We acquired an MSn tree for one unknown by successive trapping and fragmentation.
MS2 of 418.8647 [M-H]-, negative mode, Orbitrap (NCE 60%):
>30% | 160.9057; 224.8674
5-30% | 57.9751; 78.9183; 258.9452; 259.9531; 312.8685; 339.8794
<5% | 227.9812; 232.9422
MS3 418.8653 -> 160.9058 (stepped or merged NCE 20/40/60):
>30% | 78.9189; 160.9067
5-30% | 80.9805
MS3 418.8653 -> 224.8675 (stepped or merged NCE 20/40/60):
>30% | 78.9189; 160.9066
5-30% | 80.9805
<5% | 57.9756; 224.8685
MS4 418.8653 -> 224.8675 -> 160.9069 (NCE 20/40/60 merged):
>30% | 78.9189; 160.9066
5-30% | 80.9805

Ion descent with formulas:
C12H8BrN2O2S4- -(C8H6N2O2S3)-> C4H2BrS-
C12H8BrN2O2S4- -(C8H6N2S2)-> C4H2BrO2S2- -(O2S)-> C4H2BrS-
- Formula: C12H9BrN2O2S4
- Structure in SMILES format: CSc1nc2ccc(NS(=O)(=O)c3ccc(Br)s3)cc2s1
- Record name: Cyto6H6
